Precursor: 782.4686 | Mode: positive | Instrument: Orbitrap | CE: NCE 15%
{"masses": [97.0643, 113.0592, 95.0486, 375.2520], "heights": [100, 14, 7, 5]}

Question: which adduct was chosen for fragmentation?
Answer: [M+NH4]+
Question: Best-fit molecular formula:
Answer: C41H64O13
Question: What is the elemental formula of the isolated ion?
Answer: C41H68NO13+
Question: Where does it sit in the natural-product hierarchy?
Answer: Terpenoids > Steroids > Cardenolides
Question: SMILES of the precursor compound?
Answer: CC1OC(OC2C(O)CC(OC3C(O)CC(OC4CCC5(C)C(CCC6C5CCC5(C)C(C7=CC(=O)OC7)CCC65O)C4)OC3C)OC2C)CC(O)C1O
Question: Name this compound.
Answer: digitoxin
Question: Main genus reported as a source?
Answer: Digitalis
